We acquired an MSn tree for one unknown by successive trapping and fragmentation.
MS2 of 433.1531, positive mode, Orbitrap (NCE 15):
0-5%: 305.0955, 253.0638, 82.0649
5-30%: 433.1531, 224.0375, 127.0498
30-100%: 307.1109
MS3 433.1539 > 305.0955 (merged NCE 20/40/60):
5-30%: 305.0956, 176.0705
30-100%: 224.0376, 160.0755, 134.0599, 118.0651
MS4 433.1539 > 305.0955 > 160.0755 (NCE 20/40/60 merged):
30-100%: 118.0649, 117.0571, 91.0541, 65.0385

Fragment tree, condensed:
C20H25N4O5S+ -(C5H8N2O2)-> C15H17N2O3S+ -(C5H7NO2S)-> C10H10NO+
adduct: [M+H]+
formula: C20H24N4O5S
smiles: COc1cnc(OC2CCN(S(=O)(=O)c3ccc4c(c3)CCN4C(C)=O)CC2)nc1
name: 1-[5-({4-[(5-methoxypyrimidin-2-yl)oxy]piperidin-1-yl}sulfonyl)-2,3-dihydro-1H-indol-1-yl]ethan-1-one
